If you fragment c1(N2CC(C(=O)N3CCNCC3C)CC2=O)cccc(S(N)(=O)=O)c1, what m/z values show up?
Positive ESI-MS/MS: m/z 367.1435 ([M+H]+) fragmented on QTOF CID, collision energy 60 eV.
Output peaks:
DOMINANT (30-100%) at m/z 104.0502 [C7H6N+], 105.0578 [C7H7N+], 130.0659 [C9H8N+], 158.0609 [C10H8NO+], 159.0684, 160.0765 [C10H10NO+], 185.0386.
INTERMEDIATE (5-30%) at m/z 84.0813 [C5H10N+], 98.0607 [C5H8NO+], 99.0924 [C5H11N2+], 101.1079 [C5H13N2+], 117.0579 [C8H7N+], 126.0552 [C6H8NO2+], 132.0813 [C9H10N+], 155.1183 [C8H15N2O+], 188.0714 [C11H10NO2+].
CCS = 202.2
